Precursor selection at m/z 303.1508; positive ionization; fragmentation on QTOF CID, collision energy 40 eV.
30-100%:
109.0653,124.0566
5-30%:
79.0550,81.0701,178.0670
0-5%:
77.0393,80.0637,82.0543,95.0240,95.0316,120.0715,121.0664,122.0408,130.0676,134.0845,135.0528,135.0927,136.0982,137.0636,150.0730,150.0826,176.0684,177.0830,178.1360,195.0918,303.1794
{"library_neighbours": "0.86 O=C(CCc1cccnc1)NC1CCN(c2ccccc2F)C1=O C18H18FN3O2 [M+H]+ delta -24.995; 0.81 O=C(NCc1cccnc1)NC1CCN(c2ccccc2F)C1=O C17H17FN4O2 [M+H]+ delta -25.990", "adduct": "[M+H-H2O]+", "formula": "C17H21FN2O3", "fragments": "178.0670 C10H9FNO+; 150.0730 C9H9FN+; 124.0566 C7H7FN+; 122.0408 C7H5FN+; 109.0653 C7H9O+; 81.0701 C6H9+", "groups": "amide, lactam, alcohol, benzene ring, aryl fluoride", "smiles": "O=C(CC1(O)CCCC1)NC1CCN(c2ccccc2F)C1=O"}
